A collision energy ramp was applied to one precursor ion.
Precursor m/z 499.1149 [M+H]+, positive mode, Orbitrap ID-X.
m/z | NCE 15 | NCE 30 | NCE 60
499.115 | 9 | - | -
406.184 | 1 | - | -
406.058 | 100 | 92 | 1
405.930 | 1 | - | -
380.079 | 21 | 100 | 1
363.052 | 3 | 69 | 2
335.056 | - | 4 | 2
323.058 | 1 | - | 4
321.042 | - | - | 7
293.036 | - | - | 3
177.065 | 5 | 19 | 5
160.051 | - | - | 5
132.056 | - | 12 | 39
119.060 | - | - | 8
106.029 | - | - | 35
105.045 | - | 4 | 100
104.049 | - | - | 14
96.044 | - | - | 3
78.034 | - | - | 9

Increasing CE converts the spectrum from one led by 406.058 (C17H11F3N5O2S+) to one led by 105.045 (C6H5N2+).
Candidate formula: C23H17F3N6O2S
Identify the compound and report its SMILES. O=C(CSc1nnc(-c2ccncc2)n1-c1cccc(C(F)(F)F)c1)NC(=O)Nc1ccccc1
